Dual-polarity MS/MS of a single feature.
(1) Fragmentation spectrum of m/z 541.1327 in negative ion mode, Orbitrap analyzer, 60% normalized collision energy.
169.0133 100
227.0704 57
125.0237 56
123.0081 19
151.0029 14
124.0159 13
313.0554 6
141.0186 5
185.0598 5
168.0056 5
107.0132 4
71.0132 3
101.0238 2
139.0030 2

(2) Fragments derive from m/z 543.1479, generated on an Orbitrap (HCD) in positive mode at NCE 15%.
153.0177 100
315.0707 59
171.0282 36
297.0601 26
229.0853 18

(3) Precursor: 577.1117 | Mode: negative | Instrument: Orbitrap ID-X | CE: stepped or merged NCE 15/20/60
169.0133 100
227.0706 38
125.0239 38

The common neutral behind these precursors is 542.1400 from 541.1327 as [M-H]-; 542.1406 from 543.1479 as [M+H]+; 542.1423 from 577.1117 as [M+Cl]-.
Anyone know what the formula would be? C27H26O12. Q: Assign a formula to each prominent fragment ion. from the [M+H]+ precursor, 315.0707 C13H15O9+, 297.0601 C13H13O8+, 229.0853 C14H13O3+, 171.0282 C7H7O5+, 153.0177 C7H5O4+. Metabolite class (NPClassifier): Shikimates and Phenylpropanoids; Stilbenoids. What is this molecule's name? Resveratrol 4'-(6-galloylglucoside). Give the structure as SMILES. O=C(OCC1OC(Oc2ccc(C=Cc3cc(O)cc(O)c3)cc2)C(O)C(O)C1O)c1cc(O)c(O)c(O)c1. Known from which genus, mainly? Rheum.
